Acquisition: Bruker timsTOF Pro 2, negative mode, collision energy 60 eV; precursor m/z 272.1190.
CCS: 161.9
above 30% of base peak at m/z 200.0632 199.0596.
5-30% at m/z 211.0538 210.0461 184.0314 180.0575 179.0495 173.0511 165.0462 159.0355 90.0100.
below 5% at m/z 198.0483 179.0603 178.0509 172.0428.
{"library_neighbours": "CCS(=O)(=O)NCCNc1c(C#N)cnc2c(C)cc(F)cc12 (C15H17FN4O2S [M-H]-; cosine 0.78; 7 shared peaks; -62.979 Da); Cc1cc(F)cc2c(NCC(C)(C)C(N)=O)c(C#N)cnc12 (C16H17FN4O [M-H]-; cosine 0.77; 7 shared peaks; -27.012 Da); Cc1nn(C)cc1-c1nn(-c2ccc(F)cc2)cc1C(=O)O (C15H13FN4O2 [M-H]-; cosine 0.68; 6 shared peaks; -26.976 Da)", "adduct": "[M-H]-", "candidate_formulas": "C15H16FN3O (-5.4 ppm), C7H18ClF2N7 (-6.4 ppm), C17H20ClN (-7.9 ppm); 16 CHNOPSFCl formulas within 10 ppm", "formula": "C15H16FN3O", "rdbe": "9", "smiles": "Cc1cc(F)cc2c(NC(C)CCO)c(C#N)cnc12", "name": "6-fluoro-4-[(4-hydroxybutan-2-yl)amino]-8-methylquinoline-3-carbonitrile"}
